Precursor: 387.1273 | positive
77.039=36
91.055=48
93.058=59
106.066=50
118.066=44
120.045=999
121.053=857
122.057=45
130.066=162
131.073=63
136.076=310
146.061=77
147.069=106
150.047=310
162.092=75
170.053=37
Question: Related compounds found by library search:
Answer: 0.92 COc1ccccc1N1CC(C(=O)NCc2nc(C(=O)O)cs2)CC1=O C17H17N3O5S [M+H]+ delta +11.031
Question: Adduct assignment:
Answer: [M+H]+
Question: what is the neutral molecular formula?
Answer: C19H16F2N4O3
Question: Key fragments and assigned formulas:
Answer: 170.053 C7H6F2N3+, 106.066 C7H8N+
Question: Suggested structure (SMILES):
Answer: COc1ccccc1N1CC(c2nc(-c3ccc(C(F)F)nc3)no2)CC1=O
Question: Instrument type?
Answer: Bruker timsTOF Pro 2
Question: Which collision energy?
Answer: 60 eV
Question: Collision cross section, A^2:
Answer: 193.3
